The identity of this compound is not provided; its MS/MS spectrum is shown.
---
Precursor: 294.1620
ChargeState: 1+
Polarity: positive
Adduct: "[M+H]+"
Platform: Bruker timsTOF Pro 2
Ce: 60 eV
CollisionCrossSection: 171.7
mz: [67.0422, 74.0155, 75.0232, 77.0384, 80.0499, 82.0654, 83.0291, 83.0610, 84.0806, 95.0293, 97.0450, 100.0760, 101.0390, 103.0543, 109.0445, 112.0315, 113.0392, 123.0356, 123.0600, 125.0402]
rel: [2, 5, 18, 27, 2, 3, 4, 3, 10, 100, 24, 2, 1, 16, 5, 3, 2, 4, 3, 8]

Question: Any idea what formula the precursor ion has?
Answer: C15H21FN3O2+
Question: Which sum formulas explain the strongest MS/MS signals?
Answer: 125.0402 C7H6FO+, 109.0445 C7H6F+, 103.0543 C8H7+, 97.0450 C6H6F+, 95.0293 C6H4F+, 84.0806 C5H10N+, 77.0384 C6H5+, 75.0232 C6H3+
Question: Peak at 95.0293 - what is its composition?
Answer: C6H4F+
Question: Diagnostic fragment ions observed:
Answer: 109.0445 = fluorobenzyl; 77.0384 = phenyl
Question: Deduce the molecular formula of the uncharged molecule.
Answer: C15H20FN3O2
Question: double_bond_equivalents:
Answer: 7
Question: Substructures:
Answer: alcohol, secondary amine, benzene ring, pyrazole, aryl fluoride
Question: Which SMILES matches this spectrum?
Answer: Cc1cnn(CCNCC(O)COc2ccc(F)cc2)c1
